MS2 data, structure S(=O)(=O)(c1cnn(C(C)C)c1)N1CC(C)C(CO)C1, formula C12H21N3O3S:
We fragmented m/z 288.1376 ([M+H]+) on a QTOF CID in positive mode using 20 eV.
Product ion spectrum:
strong: m/z 288.1380 [C12H22N3O3S+],270.1276 [C12H20N3O2S+],173.0386 [C6H9N2O2S+]
medium: m/z 175.0375,130.9913 [C3H3N2O2S+],114.0916 [C6H12NO+],111.0920 [C6H11N2+],98.0966 [C6H12N+],96.0813 [C6H10N+]
Ion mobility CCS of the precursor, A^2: 163.5
